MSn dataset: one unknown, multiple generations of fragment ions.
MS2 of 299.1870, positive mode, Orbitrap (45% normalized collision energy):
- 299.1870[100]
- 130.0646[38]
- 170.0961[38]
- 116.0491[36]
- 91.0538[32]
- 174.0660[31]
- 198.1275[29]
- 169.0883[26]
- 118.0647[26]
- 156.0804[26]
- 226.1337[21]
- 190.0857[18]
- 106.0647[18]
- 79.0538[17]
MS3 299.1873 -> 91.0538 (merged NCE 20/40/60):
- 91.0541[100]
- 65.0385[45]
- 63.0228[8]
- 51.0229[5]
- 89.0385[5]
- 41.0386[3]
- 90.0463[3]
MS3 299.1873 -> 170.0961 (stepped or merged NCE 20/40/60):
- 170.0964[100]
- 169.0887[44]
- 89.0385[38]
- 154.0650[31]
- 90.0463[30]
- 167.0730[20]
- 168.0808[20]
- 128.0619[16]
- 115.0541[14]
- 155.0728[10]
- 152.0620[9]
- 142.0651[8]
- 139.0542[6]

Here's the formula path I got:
C17H23N4O+ -(C10H16N4O)-> C7H7+
Adduct	[M+H]+
Formula	C17H22N4O
Smiles	c1ccc(-n2cc(C3CCCC3)nn2)cc1CNC(=O)CC
